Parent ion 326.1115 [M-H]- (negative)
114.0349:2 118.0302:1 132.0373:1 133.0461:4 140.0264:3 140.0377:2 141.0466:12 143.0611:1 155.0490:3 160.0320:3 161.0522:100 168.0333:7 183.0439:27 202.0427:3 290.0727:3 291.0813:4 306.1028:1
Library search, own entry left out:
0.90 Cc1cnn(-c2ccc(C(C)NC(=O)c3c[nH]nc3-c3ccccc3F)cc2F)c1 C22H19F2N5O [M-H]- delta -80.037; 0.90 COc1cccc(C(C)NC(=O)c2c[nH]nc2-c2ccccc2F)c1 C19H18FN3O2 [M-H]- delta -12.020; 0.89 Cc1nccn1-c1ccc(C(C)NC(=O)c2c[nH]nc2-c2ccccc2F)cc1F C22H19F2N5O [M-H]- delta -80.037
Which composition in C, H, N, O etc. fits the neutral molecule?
C18H15F2N3O
Interpreted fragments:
291.0813 C17H10FN3O-, 290.0727 C17H9FN3O-, 202.0427 C10H5FN3O-, 183.0439 C10H5N3O-, 168.0333 C10H4N2O-, 161.0522 C9H6FN2-
Compound:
3-(2-fluorophenyl)-N-[(1S)-1-(3-fluorophenyl)ethyl]-1H-pyrazole-4-carboxamide
Structure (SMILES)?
CC(NC(=O)c1c[nH]nc1-c1ccccc1F)c1cccc(F)c1
Which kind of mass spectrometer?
Bruker timsTOF Pro 2
Collision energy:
40 eV
CCS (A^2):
177.2
